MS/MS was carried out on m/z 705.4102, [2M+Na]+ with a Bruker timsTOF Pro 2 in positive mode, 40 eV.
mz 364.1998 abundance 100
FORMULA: C20H27N3O2
FRAGMENTS: 364.1998 C20H27N3NaO2+
